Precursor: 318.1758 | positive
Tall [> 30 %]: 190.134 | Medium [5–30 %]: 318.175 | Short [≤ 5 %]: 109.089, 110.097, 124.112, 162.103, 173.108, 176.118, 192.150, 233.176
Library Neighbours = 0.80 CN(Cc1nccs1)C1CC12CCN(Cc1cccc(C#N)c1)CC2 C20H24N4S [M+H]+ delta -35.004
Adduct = [M+H]+
Neutral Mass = 317.1674
Candidate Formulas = C16H23N5S (+3.5 ppm), C12H23N5O5 (-4.4 ppm), C8H22ClF2N9 (+9.6 ppm); 21 CHNOPSFCl formulas within 10 ppm
Formula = C16H23N5S
Precursor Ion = C16H24N5S+
Fragments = 192.150 C11H18N3+, 190.134 C11H16N3+
Groups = tertiary amine; piperidine; pyrazole; thiazole
Smiles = s1ccnc1CN(C)C1CC12CCN(Cc1cc[nH]n1)CC2
Instrument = Bruker timsTOF Pro 2
Collision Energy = 20 eV
Ccs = 168.9
